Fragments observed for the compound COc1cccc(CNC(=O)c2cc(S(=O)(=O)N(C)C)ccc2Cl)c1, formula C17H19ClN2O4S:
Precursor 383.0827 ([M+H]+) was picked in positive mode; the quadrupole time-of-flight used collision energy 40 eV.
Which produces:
Strong	121.065 [C8H9O+]
Medium	91.054 [C7H7+]
Weak	77.039 [C6H5+]; 202.957 [C7H4ClO3S+]; 245.998 [C9H9ClNO3S+]
Ion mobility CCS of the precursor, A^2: 191.1
